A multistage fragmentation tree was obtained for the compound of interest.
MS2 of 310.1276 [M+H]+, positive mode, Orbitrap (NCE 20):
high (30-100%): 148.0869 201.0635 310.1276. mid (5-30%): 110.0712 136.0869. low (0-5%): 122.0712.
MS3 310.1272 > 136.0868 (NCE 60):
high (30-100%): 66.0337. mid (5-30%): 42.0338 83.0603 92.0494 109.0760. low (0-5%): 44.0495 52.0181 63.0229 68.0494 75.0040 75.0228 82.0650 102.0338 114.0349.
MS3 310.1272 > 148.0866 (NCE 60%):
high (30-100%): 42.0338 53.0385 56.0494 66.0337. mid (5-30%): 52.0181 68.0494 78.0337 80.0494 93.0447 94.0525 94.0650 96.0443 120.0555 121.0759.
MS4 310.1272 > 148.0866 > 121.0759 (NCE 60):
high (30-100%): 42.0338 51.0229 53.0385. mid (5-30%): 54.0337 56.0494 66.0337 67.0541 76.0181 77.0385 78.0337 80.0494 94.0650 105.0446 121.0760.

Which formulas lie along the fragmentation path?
C14H15F3N5+ -(C7H5F3N2)-> C7H10N3+
C14H15F3N5+ -(C6H5F3N2)-> C8H10N3+ -(CHN)-> C7H9N2+
Q: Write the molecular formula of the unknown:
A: C14H14F3N5
Q: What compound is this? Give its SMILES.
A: Cc1cc(NC2CN(c3cc(C(F)(F)F)ccn3)C2)ncn1
